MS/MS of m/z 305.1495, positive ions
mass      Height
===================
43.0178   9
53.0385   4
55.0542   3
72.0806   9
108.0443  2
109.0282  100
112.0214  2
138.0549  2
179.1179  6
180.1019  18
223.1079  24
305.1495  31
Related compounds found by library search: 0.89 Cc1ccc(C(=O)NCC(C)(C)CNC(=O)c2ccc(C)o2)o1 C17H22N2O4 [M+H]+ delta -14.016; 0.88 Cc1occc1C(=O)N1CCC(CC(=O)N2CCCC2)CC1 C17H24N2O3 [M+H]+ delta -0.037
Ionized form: [M+H]+
Elemental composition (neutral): C16H20N2O4
What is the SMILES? o1ccc(C(=O)NCCCCNC(=O)c2ccoc2C)c1C
Which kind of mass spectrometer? Orbitrap ID-X, MSn scans merged into one pseudo-MS2
Which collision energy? NCE 15/20/30/40/60 merged
